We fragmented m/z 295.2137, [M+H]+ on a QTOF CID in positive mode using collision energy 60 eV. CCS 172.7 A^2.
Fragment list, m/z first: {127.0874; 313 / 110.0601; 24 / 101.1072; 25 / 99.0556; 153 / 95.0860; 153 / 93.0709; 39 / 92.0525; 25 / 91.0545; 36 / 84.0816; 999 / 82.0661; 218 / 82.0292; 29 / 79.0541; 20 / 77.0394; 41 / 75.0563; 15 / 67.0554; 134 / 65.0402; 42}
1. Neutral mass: 294.2056
2. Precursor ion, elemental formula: C15H27N4O2+
3. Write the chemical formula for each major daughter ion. 127.0874 C6H11N2O+; 99.0556 C4H7N2O+; 95.0860 C7H11+; 84.0816 C5H10N+; 82.0661 C5H8N+
4. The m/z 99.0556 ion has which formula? C4H7N2O+
5. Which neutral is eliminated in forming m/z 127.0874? C9H16N2O
6. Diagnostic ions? 84.0816 = tetrahydropyridinium (piperidine type)
7. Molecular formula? C15H26N4O2
8. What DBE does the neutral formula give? 5
9. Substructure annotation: urea, piperidine
10. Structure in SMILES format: CNC(=O)NC1CCN(C(=O)NCC2=CCCCC2)CC1
